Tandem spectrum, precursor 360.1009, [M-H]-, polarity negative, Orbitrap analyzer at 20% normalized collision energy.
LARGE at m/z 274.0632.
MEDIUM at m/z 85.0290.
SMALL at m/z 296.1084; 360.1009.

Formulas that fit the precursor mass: C19H20ClNO4 (+0.3 ppm), C18H20NO5P (+0.7 ppm), C11H20N7O3PS (-1.2 ppm); 46 CHNOPSFCl formulas within 5 ppm. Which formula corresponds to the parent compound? C19H20ClNO4. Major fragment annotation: 274.0632 C15H13ClNO2-; 85.0290 C4H5O2-. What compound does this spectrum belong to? bezafibrate. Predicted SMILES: CC(C)(Oc1ccc(CCNC(=O)c2ccc(Cl)cc2)cc1)C(=O)O.
